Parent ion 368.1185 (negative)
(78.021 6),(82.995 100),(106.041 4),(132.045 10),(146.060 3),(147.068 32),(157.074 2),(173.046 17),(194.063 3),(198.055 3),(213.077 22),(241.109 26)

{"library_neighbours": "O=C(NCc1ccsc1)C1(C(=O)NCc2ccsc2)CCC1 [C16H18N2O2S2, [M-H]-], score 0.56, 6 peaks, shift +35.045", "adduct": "[M-H]-", "formula": "C18H19N5O2S", "fragments": "241.109 C13H13N4O-; 147.068 C7H7N4-; 82.995 C4H3S-", "smiles": "Cc1nc2ccc(NC(=O)C3CCCCN3C(=O)c3cccs3)cn2n1", "name": "N-{2-methyl-[1,2,4]triazolo[1,5-a]pyridin-6-yl}-1-(thiophene-2-carbonyl)piperidine-2-carboxamide", "instrument": "Bruker timsTOF Pro 2", "collision_energy": "60 eV", "ccs": "192.7"}
